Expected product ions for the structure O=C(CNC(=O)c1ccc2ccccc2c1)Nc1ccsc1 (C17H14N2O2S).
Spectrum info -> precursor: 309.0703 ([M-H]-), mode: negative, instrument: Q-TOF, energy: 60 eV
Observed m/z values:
# Peak m/z|int|label
96.999|74|C4H3NS-
98.007|100|C4H4NS-
123.985|3|C5H2NOS-
127.055|22|C10H7-
166.066|3|C12H8N-
Collision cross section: 177.4
